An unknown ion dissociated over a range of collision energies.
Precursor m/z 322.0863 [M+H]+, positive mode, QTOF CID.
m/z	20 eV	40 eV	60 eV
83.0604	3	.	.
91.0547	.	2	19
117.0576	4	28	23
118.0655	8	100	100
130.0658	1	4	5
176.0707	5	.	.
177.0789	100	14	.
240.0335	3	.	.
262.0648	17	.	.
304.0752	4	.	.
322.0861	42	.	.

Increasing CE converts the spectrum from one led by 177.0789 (C10H11NO2+) to one led by 118.0655 (C8H8N+).
1. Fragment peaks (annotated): 262.0648 C12H12N3O2S+, 177.0789 C10H11NO2+, 118.0655 C8H8N+, 117.0576 C8H7N+, 91.0547 C7H7+
2. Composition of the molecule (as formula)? C14H15N3O4S
3. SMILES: Cc1ncc(S(=O)(=O)N2CC(CC(=O)O)c3ccccc32)[nH]1
